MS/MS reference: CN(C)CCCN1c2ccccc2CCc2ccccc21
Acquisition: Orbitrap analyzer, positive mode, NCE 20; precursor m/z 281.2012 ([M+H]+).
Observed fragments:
58.065(145) C3H8N+
86.096(999) C5H12N+
281.202(108) C19H25N2+
